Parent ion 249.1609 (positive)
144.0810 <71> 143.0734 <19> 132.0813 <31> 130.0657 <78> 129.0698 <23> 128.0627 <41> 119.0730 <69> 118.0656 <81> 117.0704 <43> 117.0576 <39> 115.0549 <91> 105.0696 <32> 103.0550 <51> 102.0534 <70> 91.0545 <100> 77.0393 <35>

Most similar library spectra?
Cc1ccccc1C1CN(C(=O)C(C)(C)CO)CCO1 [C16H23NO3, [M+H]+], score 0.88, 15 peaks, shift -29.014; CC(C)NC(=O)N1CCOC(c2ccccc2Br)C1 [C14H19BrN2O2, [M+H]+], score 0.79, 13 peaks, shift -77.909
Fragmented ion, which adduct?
[M+H]+
Formula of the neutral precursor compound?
C14H20N2O2
What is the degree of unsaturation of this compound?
6
Structure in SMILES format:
CCc1ccc(C2CN(C(=O)CO)CCN2)cc1
Instrument:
Bruker timsTOF Pro 2
CE:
60 eV
